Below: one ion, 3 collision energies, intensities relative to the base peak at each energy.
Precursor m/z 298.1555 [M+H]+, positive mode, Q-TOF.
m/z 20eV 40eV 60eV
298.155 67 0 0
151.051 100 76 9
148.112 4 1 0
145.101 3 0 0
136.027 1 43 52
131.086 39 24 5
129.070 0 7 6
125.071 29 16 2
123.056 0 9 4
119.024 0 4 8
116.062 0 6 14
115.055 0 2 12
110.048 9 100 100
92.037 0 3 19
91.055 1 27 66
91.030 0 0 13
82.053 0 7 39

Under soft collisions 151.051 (C7H7N2O2+) leads; under hard collisions 110.048 (C5H6N2O+) leads.
fragments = 151.051 C7H7N2O2+, 136.027 C6H4N2O2+, 131.086 C10H11+, 125.071 C6H9N2O+, 116.062 C9H8+, 115.055 C9H7+, 110.048 C5H6N2O+, 92.037 C5H4N2+
formula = C17H19N3O2
smiles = COc1ncccc1NC(=O)NC(c1ccccc1)C1CC1
